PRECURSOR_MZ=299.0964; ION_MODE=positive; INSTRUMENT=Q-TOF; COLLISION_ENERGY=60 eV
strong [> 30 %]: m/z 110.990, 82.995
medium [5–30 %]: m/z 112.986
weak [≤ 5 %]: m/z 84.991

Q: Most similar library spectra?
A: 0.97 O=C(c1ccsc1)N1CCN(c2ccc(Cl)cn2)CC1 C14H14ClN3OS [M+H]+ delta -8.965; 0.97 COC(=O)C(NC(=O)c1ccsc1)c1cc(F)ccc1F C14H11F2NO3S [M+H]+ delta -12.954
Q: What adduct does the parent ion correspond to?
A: [M+H]+
Q: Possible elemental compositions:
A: C15H14N4OS (+1.0 ppm), C13H16FN2O3P (+2.9 ppm), C6H14F4N4O5 (-3.0 ppm), C20H11FN2 (-5.0 ppm), C9H16F2N4O3S (-6.7 ppm); 44 CHNOPSFCl formulas within 10 ppm
Q: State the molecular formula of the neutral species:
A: C15H14N4OS
Q: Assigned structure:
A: N#Cc1ccnc(N2CCN(C(=O)c3ccsc3)CC2)c1
